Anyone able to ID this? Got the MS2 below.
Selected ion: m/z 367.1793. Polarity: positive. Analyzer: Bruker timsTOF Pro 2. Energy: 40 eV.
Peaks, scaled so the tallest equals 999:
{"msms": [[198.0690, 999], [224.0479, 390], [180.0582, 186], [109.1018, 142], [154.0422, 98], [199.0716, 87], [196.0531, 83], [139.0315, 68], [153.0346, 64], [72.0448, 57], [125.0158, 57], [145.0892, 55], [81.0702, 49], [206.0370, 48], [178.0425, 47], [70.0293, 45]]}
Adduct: [M+H]+
Neutral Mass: 366.1710
Fragments: 224.0479 C11H11ClNO2+, 198.0690 C10H13ClNO+, 180.0582 C10H11ClN+, 154.0422 C8H9ClN+, 109.1018 C8H13+
Formula: C19H27ClN2O3
Rdbe: 7
Groups: urea, benzene ring, morpholine, aryl chloride
Smiles: CC1(C)CC(CNC(=O)N2CCOC(c3cccc(Cl)c3)C2)CCO1
